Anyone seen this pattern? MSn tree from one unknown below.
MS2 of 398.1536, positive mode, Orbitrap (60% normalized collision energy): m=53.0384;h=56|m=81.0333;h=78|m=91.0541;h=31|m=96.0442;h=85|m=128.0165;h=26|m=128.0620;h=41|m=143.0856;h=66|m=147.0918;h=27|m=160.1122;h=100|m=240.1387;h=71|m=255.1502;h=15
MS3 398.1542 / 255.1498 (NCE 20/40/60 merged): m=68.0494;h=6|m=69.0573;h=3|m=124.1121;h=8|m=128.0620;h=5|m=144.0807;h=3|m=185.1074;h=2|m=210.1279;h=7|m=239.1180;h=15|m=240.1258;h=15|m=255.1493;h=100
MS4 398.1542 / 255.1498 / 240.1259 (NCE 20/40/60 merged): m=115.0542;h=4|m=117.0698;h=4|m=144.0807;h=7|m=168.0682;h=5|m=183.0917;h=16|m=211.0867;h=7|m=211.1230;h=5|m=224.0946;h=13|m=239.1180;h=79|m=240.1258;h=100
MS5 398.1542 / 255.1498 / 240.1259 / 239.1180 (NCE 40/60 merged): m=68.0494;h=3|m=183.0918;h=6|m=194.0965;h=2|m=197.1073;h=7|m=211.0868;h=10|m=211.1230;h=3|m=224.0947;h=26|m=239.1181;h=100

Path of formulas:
C21H24N3O3S+, minus C5H5NO2S gives C16H19N2O+, minus CH3 gives C15H16N2O+, minus H gives C15H15N2O+
Identify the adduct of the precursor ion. [M+H]+. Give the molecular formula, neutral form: C21H23N3O3S. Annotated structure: CC(C)c1oc(C2CCCN2S(=O)(=O)c2ccccn2)nc1-c1ccccc1.
